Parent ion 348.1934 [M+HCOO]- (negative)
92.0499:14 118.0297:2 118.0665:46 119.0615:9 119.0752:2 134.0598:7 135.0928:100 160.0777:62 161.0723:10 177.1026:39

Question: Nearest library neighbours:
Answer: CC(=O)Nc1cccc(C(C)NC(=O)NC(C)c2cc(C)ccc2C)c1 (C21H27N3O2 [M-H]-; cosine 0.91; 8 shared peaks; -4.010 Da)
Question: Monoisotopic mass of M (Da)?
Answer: 303.1947
Question: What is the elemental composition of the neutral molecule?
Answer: C17H25N3O2
Question: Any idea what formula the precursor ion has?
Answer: C18H26N3O4-
Question: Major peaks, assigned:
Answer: 177.1026 C10H13N2O-; 160.0777 C10H10NO-; 135.0928 C8H11N2-; 118.0665 C8H8N-; 92.0499 C6H6N-
Question: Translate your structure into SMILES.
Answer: CC(=O)Nc1cccc(C(C)NC(=O)NC2CCCCC2)c1
Question: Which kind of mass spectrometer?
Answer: Bruker timsTOF Pro 2
Question: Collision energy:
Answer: 60 eV
Question: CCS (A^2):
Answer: 188.8
